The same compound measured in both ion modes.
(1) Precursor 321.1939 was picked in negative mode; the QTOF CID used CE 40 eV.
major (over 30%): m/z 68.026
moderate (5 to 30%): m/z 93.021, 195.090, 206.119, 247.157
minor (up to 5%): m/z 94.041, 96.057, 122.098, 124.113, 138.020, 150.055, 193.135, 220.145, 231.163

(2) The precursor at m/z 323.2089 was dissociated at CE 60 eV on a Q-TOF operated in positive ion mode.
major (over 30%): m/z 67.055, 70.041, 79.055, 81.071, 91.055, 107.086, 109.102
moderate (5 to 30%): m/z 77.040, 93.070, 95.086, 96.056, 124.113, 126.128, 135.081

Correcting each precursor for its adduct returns 322.2012 from 321.1939 as [M-H]-, 322.2016 from 323.2089 as [M+H]+.
Elemental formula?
C16H26N4O3
Annotate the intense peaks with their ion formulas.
from the [M+H]+ precursor, 109.102 C8H13+; 81.071 C6H9+; 79.055 C6H7+; 70.041 C2H4N3+; 67.055 C5H7+
SMILES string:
CCOC(=O)C(NC(=O)C(C)n1cncn1)C1CCCCCC1
